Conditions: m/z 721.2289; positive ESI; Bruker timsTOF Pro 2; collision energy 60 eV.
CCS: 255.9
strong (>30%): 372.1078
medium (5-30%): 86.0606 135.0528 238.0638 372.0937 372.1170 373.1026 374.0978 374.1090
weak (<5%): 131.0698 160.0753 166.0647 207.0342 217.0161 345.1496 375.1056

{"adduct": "[2M+Na]+", "formula": "C17H20ClN3O3", "precursor_ion": "C34H40Cl2N6NaO6+", "smiles": "CC(C)c1nc(C2COCCN2C(=O)Cc2cccc(Cl)c2)no1", "name": "2-(3-chlorophenyl)-1-{3-[5-(propan-2-yl)-1,2,4-oxadiazol-3-yl]morpholin-4-yl}ethan-1-one"}
